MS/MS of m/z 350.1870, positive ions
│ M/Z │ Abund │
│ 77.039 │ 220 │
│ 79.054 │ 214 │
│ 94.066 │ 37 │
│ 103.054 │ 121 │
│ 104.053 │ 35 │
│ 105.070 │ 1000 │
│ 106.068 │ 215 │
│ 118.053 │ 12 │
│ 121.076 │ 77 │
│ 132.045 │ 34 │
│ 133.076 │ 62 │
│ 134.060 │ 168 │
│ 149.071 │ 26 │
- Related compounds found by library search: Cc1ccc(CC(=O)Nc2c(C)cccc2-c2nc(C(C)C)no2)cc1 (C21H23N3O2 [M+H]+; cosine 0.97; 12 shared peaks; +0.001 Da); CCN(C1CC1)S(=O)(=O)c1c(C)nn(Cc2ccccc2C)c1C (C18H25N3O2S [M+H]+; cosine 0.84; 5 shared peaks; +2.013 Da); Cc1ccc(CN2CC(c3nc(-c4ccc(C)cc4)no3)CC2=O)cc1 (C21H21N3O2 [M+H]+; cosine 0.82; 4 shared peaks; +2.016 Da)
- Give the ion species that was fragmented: [M+H]+
- Neutral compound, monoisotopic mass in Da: 349.1790
- Possible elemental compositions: C21H23N3O2 (+2.0 ppm), C19H28NO3P (-2.7 ppm), C10H25F2N5O6 (+7.0 ppm); 39 CHNOPSFCl formulas within 10 ppm
- Determine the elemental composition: C21H23N3O2
- MS2 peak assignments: 105.070 C8H9+; 79.054 C6H7+; 77.039 C6H5+
- Candidate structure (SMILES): c1ccc(C)c(NC(=O)Cc2ccccc2C)c1-c1nc(C(C)C)no1
- Which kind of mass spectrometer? Bruker timsTOF Pro 2
- Collision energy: 60 eV
- CCS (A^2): 180.8
